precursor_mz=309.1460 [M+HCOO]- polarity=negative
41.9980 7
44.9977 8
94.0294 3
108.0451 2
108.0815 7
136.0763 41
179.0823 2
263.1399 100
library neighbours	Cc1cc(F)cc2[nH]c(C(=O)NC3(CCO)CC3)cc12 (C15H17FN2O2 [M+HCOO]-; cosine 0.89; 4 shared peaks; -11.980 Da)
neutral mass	264.1474
candidate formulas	C7H20N8OS (-1.1 ppm), C14H20N2O3 (+1.5 ppm), C12H22F2N2S (+2.4 ppm), C12H25O4P (-4.7 ppm); 6 CHNOPSFCl formulas within 5 ppm
formula	C14H20N2O3
fragments	263.1399 C14H19N2O3-, 136.0763 C8H10NO-, 108.0815 C7H10N-, 94.0294 C5H4NO-, 41.9980 CNO-
smiles	CC(C)c1cc(C(=O)NC2(C)CCOC2)cc(=O)[nH]1
instrument	Orbitrap ID-X
collision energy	merged NCE 15/20/60
